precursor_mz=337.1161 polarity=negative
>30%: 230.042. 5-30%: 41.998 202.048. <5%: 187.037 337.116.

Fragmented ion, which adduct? [M-H]-
Which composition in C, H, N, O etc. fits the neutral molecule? C17H17F3N2O2
Parent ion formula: C17H16F3N2O2-
Mass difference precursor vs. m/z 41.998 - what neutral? C16H16F3NO
Telltale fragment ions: 41.998 = cyanate
Functional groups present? alcohol; urea; benzene ring; trifluoromethyl
Deduced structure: Cc1ccc(NC(=O)NCC(O)c2ccc(C(F)(F)F)cc2)cc1
Instrument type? Orbitrap ID-X
Which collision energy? 15% (normalized)
